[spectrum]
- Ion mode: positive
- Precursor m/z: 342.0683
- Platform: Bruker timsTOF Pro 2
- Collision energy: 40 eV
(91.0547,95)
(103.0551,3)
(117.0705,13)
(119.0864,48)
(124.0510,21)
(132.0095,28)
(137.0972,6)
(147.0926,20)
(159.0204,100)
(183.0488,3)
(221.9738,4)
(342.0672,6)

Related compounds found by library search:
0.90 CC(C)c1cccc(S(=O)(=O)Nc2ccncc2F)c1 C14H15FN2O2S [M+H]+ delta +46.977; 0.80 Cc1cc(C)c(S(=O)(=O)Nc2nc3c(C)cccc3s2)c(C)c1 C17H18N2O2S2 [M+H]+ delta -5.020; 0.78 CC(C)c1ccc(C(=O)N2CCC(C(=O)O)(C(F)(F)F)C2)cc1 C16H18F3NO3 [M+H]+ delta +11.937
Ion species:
[M+H]+
Chemical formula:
C14H16ClN3O3S
Give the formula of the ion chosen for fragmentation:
C14H17ClN3O3S+
Fragmentation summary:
221.9738 C5H5ClN3O3S+; 124.0510 C5H6N3O+; 119.0864 C9H11+; 117.0705 C9H9+; 91.0547 C7H7+
Diagnostic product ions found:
91.0547 = benzyl/tropylium
Assigned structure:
CCCc1ccc(S(=O)(=O)Nc2cnn(C)c(=O)c2Cl)cc1
